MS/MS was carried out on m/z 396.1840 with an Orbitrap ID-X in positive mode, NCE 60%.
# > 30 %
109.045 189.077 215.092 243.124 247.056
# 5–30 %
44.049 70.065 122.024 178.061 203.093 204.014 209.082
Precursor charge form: [M+H]+. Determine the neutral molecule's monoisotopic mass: 395.1758. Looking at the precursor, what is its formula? C21H23FN5O2+. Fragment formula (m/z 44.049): C2H6N+. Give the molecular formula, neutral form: C21H22FN5O2. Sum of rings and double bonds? 13. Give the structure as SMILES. Cc1noc(-c2ccc(N3CCCC(C(=O)NCc4ccc(F)cc4)C3)nc2)n1.
